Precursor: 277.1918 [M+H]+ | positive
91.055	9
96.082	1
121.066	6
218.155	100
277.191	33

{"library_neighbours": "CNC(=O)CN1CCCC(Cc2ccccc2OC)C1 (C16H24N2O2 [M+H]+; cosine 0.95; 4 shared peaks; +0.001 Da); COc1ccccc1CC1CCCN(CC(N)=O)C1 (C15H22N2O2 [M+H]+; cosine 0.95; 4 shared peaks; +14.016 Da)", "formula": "C16H24N2O2", "precursor_ion": "C16H25N2O2+", "fragments": "218.155 C14H20NO+; 121.066 C8H9O+; 91.055 C7H7+", "groups": "amide; methoxy; tertiary amine; benzene ring; piperidine", "smiles": "COc1ccccc1CC1CCCN(CCC(N)=O)C1", "instrument": "Bruker timsTOF Pro 2", "collision_energy": "stepped 20/40/60 eV", "ccs": "167.0"}
